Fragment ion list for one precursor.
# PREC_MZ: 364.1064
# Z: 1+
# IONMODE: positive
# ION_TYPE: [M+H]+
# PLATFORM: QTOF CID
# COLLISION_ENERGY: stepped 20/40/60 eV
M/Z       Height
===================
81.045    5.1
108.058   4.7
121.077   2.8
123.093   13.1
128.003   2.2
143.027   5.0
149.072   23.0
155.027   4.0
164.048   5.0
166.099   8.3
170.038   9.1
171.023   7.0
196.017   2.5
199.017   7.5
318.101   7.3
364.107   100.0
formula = C17H18ClN3O4
smiles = N(C(=O)c1cnn2c1CCCC2)C(C(=O)O)c1ccc(OC)c(Cl)c1
